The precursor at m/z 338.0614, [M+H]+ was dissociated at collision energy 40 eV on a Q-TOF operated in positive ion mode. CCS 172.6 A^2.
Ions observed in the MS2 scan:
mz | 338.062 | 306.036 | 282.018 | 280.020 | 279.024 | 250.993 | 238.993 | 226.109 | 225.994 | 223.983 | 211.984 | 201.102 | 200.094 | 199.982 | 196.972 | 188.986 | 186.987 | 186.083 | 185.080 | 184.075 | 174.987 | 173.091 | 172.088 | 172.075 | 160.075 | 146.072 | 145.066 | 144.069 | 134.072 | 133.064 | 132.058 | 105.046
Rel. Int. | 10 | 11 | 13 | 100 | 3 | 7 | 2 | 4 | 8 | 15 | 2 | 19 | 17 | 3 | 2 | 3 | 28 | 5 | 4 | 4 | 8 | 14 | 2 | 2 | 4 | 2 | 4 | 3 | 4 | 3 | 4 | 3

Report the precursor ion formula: C13H17BrN5O+
Major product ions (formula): 306.036 C12H13BrN5+; 280.020 C10H11BrN5+; 250.993 C9H8BrN4+; 200.094 C10H10N5+; 174.987 C5H8BrN2+
Which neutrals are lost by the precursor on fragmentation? CH4O (methanol) to 306.036
Based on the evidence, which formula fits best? C13H16BrN5O
Rings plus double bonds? 8
Deduced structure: COC1CN(c2cc(-n3nc(C)c(Br)c3C)ncn2)C1
